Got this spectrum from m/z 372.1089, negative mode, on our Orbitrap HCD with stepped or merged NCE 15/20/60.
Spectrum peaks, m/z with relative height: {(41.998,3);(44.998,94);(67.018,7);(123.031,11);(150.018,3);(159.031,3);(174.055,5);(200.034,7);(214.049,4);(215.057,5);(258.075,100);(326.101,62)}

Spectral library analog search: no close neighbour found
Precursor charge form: [M+HCOO]-
Formula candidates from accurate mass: C18H17NO5 (+0.1 ppm), C9H19FN5O5P (-0.3 ppm), C9H19F2N7S2 (-1.4 ppm); 26 CHNOPSFCl formulas within 5 ppm
Anyone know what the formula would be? C18H17NO5
Major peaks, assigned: 41.998 CNO-
Diagnostic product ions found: 41.998 = cyanate
rdbe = 11
Canonical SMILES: COc1ccc(C(=O)NCC(O)(c2ccoc2)c2ccco2)cc1
What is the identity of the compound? N-[2-(furan-2-yl)-2-(furan-3-yl)-2-hydroxyethyl]-4-methoxybenzamide
